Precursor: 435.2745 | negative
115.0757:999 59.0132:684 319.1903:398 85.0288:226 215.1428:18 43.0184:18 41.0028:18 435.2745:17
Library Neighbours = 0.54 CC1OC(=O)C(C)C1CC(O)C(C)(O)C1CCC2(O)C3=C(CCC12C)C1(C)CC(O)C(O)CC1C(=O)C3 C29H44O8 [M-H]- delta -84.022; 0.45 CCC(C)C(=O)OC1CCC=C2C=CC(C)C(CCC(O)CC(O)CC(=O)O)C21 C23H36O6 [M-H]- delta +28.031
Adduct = [M-H]-
Candidate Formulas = C19H41FN6S2 (-0.1 ppm), C26H41FO2S (+1.5 ppm), C25H40O6 (-1.6 ppm), C21H36F4N4O (-1.7 ppm), C18H37FN6O5 (+1.9 ppm); 25 CHNOPSFCl formulas within 5 ppm
Formula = C25H40O6
Precursor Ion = C25H39O6-
Fragments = 319.1903 C19H27O4-; 85.0288 C4H5O2-; 59.0132 C2H3O2-
Diagnostic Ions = 59.0132 = acetate or sugar cross-ring ion
Smiles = CC(C)(CC)C(=O)OC1CC(C)C=C2C=CC(C)C(CCC(O)CC(O)CC(=O)O)C21
Name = Simvastatin acid
Instrument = Orbitrap ID-X
Collision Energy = NCE 30%
